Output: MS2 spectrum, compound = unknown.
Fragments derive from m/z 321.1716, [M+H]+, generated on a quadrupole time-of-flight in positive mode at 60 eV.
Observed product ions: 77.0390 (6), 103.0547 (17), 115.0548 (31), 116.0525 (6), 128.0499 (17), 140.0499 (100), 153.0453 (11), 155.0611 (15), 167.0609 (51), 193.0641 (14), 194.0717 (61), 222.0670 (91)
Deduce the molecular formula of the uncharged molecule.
C19H20N4O
Annotation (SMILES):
c1cc(-c2ccccc2)n2ncc(C(=O)N(CC)CC3CC3)c2n1
